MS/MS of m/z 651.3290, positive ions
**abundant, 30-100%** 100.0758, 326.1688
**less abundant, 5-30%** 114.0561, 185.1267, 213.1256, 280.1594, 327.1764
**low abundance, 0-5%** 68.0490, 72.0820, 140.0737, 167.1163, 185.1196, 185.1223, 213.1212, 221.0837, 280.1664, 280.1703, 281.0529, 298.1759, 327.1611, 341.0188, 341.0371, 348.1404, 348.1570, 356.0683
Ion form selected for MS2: [2M+H]+
Molecular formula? C13H22F3N3O3
Key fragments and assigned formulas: 326.1688 C13H23F3N3O3+, 185.1267 C7H16F3N2+, 114.0561 C5H8NO2+, 100.0758 C5H10NO+
Contained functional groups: carboxylic acid; amide; secondary amine; tertiary amine; pyrrolidine; trifluoromethyl
Can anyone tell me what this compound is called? (2S,5R)-5-[ethyl({2-[methyl(2,2,2-trifluoroethyl)amino]ethyl})carbamoyl]pyrrolidine-2-carboxylic acid
Resolved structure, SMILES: CCN(CCN(C)CC(F)(F)F)C(=O)C1CCC(C(=O)O)N1
Instrument: Bruker timsTOF Pro 2
CE: stepped 20/40/60 eV
Collision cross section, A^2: 242.7
